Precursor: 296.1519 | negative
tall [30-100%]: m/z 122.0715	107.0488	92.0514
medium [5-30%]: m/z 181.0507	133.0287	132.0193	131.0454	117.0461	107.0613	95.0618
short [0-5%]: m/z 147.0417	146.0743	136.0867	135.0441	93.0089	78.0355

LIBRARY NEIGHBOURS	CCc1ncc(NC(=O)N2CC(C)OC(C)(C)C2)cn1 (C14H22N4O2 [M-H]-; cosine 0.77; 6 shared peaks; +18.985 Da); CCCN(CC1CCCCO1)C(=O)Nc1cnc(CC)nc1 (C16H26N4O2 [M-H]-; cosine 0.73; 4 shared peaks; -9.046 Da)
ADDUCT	[M-H]-
CANDIDATE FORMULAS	C16H19N5O (+0.7 ppm), C13H20FN5O2 (-3.1 ppm), C12H25ClFN3O2 (-9.3 ppm); 19 CHNOPSFCl formulas within 10 ppm
FORMULA	C16H19N5O
FRAGMENTS	122.0715 C6H8N3-; 117.0461 C7H5N2-; 92.0514 C6H6N-
SMILES	CCc1ncc(NC(=O)N(Cc2ccccn2)C2CC2)cn1
INSTRUMENT	Bruker timsTOF Pro 2
COLLISION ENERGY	60 eV
CCS	176.7
